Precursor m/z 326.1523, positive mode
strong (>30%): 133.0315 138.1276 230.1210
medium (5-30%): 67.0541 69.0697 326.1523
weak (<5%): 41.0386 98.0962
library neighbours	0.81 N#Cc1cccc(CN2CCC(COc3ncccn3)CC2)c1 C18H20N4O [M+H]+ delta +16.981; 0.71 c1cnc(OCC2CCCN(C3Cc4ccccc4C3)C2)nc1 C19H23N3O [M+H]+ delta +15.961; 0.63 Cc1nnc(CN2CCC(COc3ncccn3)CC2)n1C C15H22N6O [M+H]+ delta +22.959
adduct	[M+H]+
formula	C15H23N3O3S
fragments	230.1210 C11H20NO2S+, 138.1276 C9H16N+, 133.0315 C5H9O2S+, 98.0962 C6H12N+, 69.0697 C5H9+, 67.0541 C5H7+, 41.0386 C3H5+
smiles	O=S1(=O)CCC(CN2CCC(COc3ncccn3)CC2)C1
instrument	Orbitrap ID-X, MSn scans merged into one pseudo-MS2
collision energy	NCE 20/30/40/45/60 merged
